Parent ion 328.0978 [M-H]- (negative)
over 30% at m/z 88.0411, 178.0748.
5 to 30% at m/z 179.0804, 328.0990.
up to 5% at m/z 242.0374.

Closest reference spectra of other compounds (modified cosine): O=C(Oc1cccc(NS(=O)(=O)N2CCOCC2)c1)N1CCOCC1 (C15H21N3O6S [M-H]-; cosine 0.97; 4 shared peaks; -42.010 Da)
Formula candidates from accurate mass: C19H17F2NS (+0.3 ppm), C13H19N3O5S (+1.6 ppm), C14H21ClN3O2P (-2.8 ppm), C11H21FNO7P (+3.4 ppm), C8H20ClN7O3S (+4.2 ppm); 61 CHNOPSFCl formulas within 10 ppm
Predicted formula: C13H19N3O5S
MS2 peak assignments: 178.0748 C9H10N2O2-; 88.0411 C3H6NO2-
Structure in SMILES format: CN(C)C(=O)Oc1cccc(NS(=O)(=O)N2CCOCC2)c1
MS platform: Bruker timsTOF Pro 2
CE: 40 eV
CCS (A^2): 177.6
